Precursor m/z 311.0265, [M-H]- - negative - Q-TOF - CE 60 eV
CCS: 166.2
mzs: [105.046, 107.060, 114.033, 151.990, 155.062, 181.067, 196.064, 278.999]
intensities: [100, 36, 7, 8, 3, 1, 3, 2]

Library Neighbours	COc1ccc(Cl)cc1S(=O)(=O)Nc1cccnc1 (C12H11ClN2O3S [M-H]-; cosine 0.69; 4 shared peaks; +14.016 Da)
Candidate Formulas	C13H13ClN2O3S (+0.8 ppm), C11H15ClF2N2S2 (+1.4 ppm), C10H11ClF6O2 (-4.5 ppm), C11H10ClFN6S (-7.2 ppm); 89 CHNOPSFCl formulas within 10 ppm
Formula	C13H13ClN2O3S
Smiles	COc1ccc(Cl)cc1S(=O)(=O)Nc1cc(C)ccn1
